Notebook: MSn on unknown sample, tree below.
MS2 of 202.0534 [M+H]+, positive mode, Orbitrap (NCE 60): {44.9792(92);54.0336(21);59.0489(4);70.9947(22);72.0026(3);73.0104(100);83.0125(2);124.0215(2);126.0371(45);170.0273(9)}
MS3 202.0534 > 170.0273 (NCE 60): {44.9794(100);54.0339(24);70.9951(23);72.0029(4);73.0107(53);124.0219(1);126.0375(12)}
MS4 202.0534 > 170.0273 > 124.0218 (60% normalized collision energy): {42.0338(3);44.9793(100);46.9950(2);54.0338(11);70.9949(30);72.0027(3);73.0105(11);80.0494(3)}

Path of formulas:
C8H12NO3S+ -(CH4O)-> C7H8NO2S+ -(CH2O2)-> C6H6NS+
Empirical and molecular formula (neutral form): C8H11NO3S
Translate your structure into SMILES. COC(C)c1nc(C)c(C(=O)O)s1
What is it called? 2-(1-methoxyethyl)-4-methyl-1,3-thiazole-5-carboxylic acid
